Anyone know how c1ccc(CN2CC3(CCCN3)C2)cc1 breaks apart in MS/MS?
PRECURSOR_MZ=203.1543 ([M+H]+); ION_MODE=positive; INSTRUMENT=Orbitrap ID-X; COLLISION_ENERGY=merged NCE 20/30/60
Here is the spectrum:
**large, over 30%** 91.0539 [C7H7+]
**medium, 5 to 30%** 84.0804 [C5H10N+] 98.0960 [C6H12N+] 120.0804 [C8H10N+] 203.1541 [C13H19N2+]
**small, up to 5%** 44.0493 [C2H6N+] 56.0492 [C3H6N+] 65.0382 [C5H5+] 160.1118 [C11H14N+]
